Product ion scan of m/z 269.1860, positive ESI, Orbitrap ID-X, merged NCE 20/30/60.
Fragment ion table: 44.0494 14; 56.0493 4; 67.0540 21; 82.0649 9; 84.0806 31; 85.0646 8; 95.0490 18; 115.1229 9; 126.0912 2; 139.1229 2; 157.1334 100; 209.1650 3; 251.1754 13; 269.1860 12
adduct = [M+H]+
neutral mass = 268.1787
precursor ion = C14H25N2O3+
formula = C14H24N2O3
rdbe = 4
smiles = C1C(CN(C)C(=O)C2(O)CCCC2)CCN1C(C)=O
